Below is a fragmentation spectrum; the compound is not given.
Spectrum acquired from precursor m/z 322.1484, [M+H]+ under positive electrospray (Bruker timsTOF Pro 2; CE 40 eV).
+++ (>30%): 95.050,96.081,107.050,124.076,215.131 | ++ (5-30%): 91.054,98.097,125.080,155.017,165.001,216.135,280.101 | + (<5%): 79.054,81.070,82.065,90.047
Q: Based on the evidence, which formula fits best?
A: C17H23NO3S
Q: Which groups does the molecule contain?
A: amide, sulfone, benzene ring
Q: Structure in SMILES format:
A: C=C1CCN(C(=O)Cc2ccc(S(=O)(=O)C(C)C)cc2)CC1
